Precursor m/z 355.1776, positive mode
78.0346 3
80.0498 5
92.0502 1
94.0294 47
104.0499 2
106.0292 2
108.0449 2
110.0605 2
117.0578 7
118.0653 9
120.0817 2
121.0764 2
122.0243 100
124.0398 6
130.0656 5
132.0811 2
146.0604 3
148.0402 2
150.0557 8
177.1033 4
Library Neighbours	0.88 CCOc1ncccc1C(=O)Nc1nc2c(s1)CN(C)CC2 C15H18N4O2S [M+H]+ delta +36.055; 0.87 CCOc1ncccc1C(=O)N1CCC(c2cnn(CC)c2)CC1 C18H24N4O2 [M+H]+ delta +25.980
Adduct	[M+H]+
Formula	C19H22N4O3
Smiles	CCOc1ncccc1C(=O)NCC1CC(=O)N(C)C1c1cccnc1
Instrument	Bruker timsTOF Pro 2
Collision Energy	60 eV
Ccs	190.1
